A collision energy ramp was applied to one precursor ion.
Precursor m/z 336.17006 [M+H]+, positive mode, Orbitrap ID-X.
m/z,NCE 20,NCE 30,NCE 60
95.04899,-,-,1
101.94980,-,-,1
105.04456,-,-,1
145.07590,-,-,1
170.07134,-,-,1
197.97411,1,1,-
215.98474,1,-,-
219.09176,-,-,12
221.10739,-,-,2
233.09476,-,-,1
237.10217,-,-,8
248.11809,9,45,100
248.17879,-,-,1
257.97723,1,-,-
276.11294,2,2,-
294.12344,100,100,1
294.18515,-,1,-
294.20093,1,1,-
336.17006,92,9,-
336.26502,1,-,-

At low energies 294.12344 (C17H16N3O2+) dominates the spectrum; 248.11809 (C16H14N3+) does so at high energies.
Q: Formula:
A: C20H21N3O2
Q: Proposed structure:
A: Cc1ccc2nc(NCC(=O)OC(C)C)nc(-c3ccccc3)c2c1
